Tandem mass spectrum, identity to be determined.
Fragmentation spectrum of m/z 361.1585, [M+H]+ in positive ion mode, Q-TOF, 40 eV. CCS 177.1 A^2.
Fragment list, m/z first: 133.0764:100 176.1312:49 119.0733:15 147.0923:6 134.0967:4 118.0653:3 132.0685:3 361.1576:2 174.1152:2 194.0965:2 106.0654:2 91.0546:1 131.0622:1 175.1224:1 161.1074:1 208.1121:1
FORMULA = C19H24N2O3S
GROUPS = methoxy, tertiary amine, aniline nitrogen, sulfonamide, benzene ring
SMILES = CCCN1Cc2cccc(NS(=O)(=O)c3cccc(COC)c3)c2C1
NAME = 3-(methoxymethyl)-N-(2-propyl-2,3-dihydro-1H-isoindol-4-yl)benzene-1-sulfonamide
